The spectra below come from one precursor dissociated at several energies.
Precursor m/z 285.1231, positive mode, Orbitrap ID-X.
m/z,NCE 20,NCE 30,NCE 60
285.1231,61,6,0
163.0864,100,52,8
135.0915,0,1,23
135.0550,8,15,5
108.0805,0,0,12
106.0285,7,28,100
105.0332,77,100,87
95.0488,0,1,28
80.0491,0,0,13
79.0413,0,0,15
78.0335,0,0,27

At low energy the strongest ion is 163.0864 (C9H11N2O+), but at high energy 106.0285 (C6H4NO+) outgrows it.
Question: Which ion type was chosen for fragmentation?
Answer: [M+H]+
Question: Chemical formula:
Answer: C16H16N2O3
Question: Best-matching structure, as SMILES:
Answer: C(=O)(NCCCOC(=O)c1ccccc1)c1ccncc1
